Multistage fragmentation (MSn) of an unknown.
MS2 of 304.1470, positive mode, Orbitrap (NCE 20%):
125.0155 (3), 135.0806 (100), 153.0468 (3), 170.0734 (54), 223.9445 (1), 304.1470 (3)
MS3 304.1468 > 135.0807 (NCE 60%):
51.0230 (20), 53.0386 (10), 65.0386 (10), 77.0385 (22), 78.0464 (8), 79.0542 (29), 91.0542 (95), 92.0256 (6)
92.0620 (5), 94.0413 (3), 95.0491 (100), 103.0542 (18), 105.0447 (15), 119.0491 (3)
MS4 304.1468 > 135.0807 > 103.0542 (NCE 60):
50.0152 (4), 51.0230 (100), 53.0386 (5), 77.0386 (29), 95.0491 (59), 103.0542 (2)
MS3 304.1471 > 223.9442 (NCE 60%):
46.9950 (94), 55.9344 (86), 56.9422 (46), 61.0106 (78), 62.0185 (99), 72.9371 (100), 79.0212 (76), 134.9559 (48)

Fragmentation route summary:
C18H23ClNO+ -(C9H12ClN)-> C9H11O+ -(CH4O)-> C8H7+
{"adduct": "[M+H]+", "formula": "C18H22ClNO", "name": "Tecalcet", "smiles": "COc1cccc(C(C)NCCCc2ccccc2Cl)c1"}
